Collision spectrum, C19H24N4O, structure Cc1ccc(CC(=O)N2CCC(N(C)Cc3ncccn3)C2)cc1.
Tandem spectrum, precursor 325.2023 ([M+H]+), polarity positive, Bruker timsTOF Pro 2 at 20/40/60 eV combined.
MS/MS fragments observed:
# m/z|RA|Annotation
325.203|100|C19H25N4O+
202.124|41|C13H16NO+
105.071|34|C8H9+
124.088|12|C6H10N3+
297.172|7|C17H21N4O+
70.066|5|C4H8N+
81.046|4|C4H5N2+
193.146|3|C10H17N4+
165.115|3|C8H13N4+
103.055|3|C8H7+
122.073|3|C6H8N3+
79.055|2|C6H7+
77.040|2|C6H5+
148.088|2|C8H10N3+
CCS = 173.2
